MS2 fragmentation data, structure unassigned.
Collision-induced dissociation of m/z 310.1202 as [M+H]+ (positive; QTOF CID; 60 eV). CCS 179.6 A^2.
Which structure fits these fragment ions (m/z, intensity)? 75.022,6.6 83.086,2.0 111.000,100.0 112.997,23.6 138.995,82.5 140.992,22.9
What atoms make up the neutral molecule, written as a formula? C16H20ClNO3. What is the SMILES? O=C(CCNC(=O)c1ccc(Cl)cc1)OC1CCCCC1. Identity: cyclohexyl 3-[(4-chlorophenyl)formamido]propanoate.
